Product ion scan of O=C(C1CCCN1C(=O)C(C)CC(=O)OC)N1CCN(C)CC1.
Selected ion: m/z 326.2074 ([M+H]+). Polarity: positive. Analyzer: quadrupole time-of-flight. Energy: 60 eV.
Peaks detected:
   Product m/z        rel_int
       70.0653           1.00
      129.0550           0.30
      101.0600           0.21
      138.0915           0.07
      101.1071           0.07
      110.0957           0.03
       95.0855           0.03
CCS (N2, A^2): 167.3
